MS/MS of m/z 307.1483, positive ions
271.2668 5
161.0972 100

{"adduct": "[M+H]+", "formula": "C16H22N2O2S", "smiles": "C1CSCCN1C(=O)NC(c1ccc(OC)cc1)C1CC1", "instrument": "Bruker timsTOF Pro 2", "collision_energy": "stepped 20/40/60 eV", "ccs": "250.5"}
